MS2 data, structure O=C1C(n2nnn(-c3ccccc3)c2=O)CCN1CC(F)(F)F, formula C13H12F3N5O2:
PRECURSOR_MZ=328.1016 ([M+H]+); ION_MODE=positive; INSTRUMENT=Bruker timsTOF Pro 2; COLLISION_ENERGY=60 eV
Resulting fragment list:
83.011[31%] = C2H2F3+
90.015[14%] = C3H2F2N+
91.036[12%] = C4H5F2+
92.031[31%] = C3H4F2N+
92.049[7%]
96.045[16%]
98.040[10%]
106.053[13%]
110.022[100%] = C3H3F3N+
112.037[64%] = C3H5F3N+
118.047[10%] = C5H6F2N+
119.061[30%]
138.053[35%] = C5H7F3N+
146.041[22%] = C6H6F2NO+
166.047[8%] = C6H7F3NO+
181.059[12%]
